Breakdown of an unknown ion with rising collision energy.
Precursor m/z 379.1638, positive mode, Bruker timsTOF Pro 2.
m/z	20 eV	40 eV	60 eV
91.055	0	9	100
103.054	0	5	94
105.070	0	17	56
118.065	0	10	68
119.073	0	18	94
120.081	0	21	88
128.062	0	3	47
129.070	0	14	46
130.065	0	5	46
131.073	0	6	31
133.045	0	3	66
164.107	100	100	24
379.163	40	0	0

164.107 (C10H14NO+) is most intense at low collision energy but is overtaken by 91.055 (C7H7+) at high collision energy.
adduct	[M+H]+
fragments	164.107 C10H14NO+, 133.045 C9H6F+, 131.073 C9H9N+, 130.065 C9H8N+, 129.070 C10H9+, 128.062 C10H8+, 120.081 C8H10N+, 119.073 C8H9N+
formula	C20H21F3N2O2
smiles	O=C(NCCc1ccccc1C(F)(F)F)N1CCOC(c2ccccc2)C1
